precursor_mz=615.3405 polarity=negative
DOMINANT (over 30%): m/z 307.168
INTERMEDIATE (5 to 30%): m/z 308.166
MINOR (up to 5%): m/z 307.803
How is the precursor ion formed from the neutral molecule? [2M-H]-. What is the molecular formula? C16H24N2O4. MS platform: Bruker timsTOF Pro 2. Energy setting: 20 eV. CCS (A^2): 252.1.
